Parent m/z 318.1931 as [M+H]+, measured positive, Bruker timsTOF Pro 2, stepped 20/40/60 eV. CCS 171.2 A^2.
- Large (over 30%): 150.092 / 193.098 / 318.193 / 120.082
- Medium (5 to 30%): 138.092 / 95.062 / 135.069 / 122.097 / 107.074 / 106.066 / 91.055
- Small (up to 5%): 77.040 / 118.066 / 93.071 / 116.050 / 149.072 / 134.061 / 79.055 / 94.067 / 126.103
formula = C16H23N5O2
smiles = c1nn(C)cc1CN(C)C(=O)NCc1c(C)cc(C)nc1OC
